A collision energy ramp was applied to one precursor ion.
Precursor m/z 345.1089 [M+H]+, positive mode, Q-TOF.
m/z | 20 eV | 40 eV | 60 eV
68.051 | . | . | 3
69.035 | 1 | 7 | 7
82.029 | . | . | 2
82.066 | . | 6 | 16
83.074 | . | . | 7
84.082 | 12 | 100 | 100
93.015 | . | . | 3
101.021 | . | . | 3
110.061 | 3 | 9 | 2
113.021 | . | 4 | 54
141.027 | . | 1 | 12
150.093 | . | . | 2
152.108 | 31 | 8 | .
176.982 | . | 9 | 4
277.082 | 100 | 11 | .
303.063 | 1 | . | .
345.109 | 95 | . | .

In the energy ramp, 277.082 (C11H15F2N2O2S+) starts as the base peak and 84.082 (C5H10N+) ends as it.
Identify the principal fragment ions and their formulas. 277.082 C11H15F2N2O2S+, 113.021 C6H3F2+, 84.082 C5H10N+, 82.066 C5H8N+. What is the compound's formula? C15H18F2N2O3S. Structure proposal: O=C(C1CC1)N1CCC(NS(=O)(=O)c2cccc(F)c2F)CC1.
